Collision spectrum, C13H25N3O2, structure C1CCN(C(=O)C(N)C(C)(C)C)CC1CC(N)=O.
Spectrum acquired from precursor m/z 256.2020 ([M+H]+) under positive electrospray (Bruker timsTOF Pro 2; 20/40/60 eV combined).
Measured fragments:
BIG PEAKS (over 30%): 86.0969 [C5H12N+],126.0915 [C7H12NO+],143.1181 [C7H15N2O+]
MID-SIZE PEAKS (5 to 30%): 83.0497 [C5H7O+],256.2020 [C13H26N3O2+]
SMALL PEAKS (up to 5%): 69.0700 [C5H9+],70.0653 [C4H8N+],71.0728 [C4H9N+],80.0495 [C5H6N+],81.0699 [C6H9+],83.0733 [C5H9N+],84.0808 [C5H10N+],108.0819 [C7H10N+]
CCS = 157.7
